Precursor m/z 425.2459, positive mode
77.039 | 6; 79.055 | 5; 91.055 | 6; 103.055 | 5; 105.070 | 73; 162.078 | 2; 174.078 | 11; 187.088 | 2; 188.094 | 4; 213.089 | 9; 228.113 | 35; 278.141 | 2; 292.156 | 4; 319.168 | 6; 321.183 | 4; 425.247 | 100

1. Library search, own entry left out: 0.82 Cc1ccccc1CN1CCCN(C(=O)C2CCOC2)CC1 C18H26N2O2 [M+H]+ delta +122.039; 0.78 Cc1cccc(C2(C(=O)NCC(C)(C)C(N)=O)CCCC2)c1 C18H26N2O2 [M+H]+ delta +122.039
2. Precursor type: [M+H]+
3. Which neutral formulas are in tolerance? C26H28N6 (+2.5 ppm), C18H38ClN4O3P (+3.8 ppm), C18H29FN8O3 (+9.3 ppm), C25H35ClF2O (+9.8 ppm); 82 CHNOPSFCl formulas within 10 ppm
4. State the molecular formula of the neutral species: C26H28N6
5. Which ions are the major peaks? 319.168 C18H19N6+, 228.113 C11H12N6+, 174.078 C8H8N5+, 105.070 C8H9+, 103.055 C8H7+, 91.055 C7H7+, 79.055 C6H7+, 77.039 C6H5+
6. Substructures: tertiary amine, benzene ring, pyridine, piperazine
7. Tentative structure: Cc1ccccc1Cn1c(-c2ccccn2)nnc1N1CCN(Cc2ccccc2)CC1
8. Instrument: Bruker timsTOF Pro 2
9. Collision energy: stepped 20/40/60 eV
10. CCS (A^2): 205.1
